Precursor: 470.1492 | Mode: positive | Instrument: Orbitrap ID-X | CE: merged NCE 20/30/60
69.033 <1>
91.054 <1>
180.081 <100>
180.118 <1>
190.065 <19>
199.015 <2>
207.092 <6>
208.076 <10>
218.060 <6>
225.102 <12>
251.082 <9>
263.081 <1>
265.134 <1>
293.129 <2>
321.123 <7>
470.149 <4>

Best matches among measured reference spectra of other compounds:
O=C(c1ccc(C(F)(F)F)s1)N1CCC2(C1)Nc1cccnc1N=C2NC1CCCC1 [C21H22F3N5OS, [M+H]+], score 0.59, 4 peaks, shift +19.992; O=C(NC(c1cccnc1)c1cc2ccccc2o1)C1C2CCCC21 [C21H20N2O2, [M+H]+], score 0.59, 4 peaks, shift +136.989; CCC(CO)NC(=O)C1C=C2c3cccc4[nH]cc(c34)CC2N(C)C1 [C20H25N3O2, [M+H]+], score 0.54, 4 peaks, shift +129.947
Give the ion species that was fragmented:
[M+H]+
If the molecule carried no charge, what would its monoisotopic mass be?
469.1425
Provide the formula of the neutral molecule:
C22H20F5N3O3
Molecule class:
Benzazepines / Dibenzazepines
Any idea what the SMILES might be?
CC(C)(C(=O)NCC(F)(F)C(F)(F)F)C(=O)NC1C(=O)Nc2ccccc2-c2ccccc21
